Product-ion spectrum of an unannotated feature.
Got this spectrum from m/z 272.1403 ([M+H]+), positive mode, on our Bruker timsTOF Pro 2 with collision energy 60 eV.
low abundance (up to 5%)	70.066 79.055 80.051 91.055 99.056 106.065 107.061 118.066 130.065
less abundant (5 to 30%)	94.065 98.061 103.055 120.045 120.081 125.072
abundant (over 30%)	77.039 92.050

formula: C15H17N3O2
smiles: Cc1ncn(CCC(=O)Nc2ccccc2)c(=O)c1C
